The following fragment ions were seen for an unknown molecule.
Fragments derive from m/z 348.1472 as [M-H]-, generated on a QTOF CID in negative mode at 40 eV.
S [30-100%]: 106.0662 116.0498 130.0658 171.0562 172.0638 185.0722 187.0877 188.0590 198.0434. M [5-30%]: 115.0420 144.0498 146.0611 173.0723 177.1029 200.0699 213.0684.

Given [M-H]-, one obtains M = 348.1472 + 1.0073 = 349.1545 Da.
My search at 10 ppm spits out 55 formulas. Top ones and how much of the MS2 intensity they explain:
C11H21ClFN9O +0.9 ppm, 100%
C19H19N5O2 +1.7 ppm, 98%
C16H23N5O2S -7.9 ppm, 100%
Tie-break: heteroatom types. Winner C19H19N5O2 (+1.7 ppm, RDBE 13); runner-up C16H23N5O2S needs more element kinds.
Top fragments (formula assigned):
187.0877 C11H11N2O-, loss of C8H7N3O
185.0722 C11H9N2O-, loss of C8H9N3O
130.0658 C9H8N-, loss of C10H10N4O2
116.0498 C8H6N-, loss of C11H12N4O2
106.0662 C7H8N-, loss of C12H10N4O2
Fragment-to-structure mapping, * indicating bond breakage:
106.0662 *Nc1ccc(C)cc1
Result: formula C19H19N5O2, SMILES Cc1ccc(NC(=O)CN(C)C(=O)c2cccc(-n3ccnn3)c2)cc1
